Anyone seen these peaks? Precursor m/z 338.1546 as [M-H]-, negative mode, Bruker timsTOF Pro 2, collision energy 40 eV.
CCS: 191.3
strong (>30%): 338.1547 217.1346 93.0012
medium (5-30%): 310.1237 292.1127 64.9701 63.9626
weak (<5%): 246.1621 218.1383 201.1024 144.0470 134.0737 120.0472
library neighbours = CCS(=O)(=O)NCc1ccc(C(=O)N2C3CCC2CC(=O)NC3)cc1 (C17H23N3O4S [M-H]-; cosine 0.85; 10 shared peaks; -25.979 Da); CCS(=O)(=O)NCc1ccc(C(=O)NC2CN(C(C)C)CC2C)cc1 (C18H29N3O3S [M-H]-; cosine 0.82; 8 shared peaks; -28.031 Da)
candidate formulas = C16H25N3O3S (+0.6 ppm), C14H27FNO5P (+2.3 ppm), C13H26FN3O4S (-2.7 ppm), C16H25F4NS (-7.4 ppm), C13H29N3O3S2 (-9.3 ppm); 40 CHNOPSFCl formulas within 10 ppm
formula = C16H25N3O3S
fragments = 310.1237 C14H20N3O3S-; 292.1127 C14H18N3O2S-; 217.1346 C13H17N2O-; 93.0012 C2H5O2S-; 63.9626 O2S-
neutral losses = C2H4 (ethylene) to 310.1237
smiles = O=S(=O)(CC)NCc1ccc(C(=O)N2CCNC(C)(C)C2)cc1
name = N-{[4-(3,3-dimethylpiperazine-1-carbonyl)phenyl]methyl}ethane-1-sulfonamide
